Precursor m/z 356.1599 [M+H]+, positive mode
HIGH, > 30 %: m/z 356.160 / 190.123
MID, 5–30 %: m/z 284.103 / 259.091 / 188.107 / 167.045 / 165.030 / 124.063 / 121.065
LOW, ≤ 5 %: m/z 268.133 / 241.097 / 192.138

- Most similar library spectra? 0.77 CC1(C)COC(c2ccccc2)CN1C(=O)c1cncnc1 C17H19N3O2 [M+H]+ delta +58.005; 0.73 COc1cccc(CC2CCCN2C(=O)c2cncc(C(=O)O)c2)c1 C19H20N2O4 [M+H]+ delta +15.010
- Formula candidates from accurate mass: C11H22F5N3O4 (-1.2 ppm), C19H21N3O4 (-1.6 ppm), C14H21F4N3O3 (+2.0 ppm); 30 CHNOPSFCl formulas within 5 ppm
- Molecular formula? C19H21N3O4
- Composition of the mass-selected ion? C19H22N3O4+
- In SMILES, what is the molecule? Cc1ncc([N+](=O)[O-])cc1C(=O)N1CC(c2ccccc2)OCC1(C)C
- Instrument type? Orbitrap ID-X
- Which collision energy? NCE 20%
